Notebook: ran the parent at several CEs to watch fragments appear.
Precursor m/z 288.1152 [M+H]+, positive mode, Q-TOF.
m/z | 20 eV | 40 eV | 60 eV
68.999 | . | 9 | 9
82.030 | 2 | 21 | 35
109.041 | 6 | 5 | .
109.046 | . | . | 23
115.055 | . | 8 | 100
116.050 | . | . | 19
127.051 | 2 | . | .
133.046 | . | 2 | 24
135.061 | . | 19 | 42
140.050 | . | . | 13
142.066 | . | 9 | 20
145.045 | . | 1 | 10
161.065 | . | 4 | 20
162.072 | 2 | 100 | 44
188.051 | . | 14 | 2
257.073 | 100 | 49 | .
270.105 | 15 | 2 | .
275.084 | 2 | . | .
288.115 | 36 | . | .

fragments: 270.105 C15H13FN3O+, 257.073 C14H10FN2O2+, 135.061 C9H8F+, 133.046 C9H6F+, 109.046 C7H6F+
formula: C15H14FN3O2
name: 2-[2-(4-fluoro-3-methylphenyl)ethenyl]-N-methyl-6-oxo-1,6-dihydropyrimidine-5-carboxamide
smiles: CNC(=O)c1cnc(C=Cc2ccc(F)c(C)c2)[nH]c1=O
